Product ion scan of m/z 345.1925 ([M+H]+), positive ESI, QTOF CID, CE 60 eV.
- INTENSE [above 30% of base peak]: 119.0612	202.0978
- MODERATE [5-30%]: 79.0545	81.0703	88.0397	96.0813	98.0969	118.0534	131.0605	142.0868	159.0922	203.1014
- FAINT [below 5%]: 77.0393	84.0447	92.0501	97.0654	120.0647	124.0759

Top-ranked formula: C18H24N4O3. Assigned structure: O=C(NCCCn1cnc2ccccc21)C(=O)N1CCCC(CO)C1.
